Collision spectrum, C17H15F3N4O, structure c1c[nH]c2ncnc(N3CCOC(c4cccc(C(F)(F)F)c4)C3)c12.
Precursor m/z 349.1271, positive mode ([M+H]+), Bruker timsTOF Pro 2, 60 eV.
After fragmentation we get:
intense: 93.0450,118.0404,134.0717,147.0667,159.0668
moderate: 107.0482,107.0606,108.0560,117.0451,120.0561,133.0635,161.0822
Ion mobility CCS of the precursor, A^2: 177.7
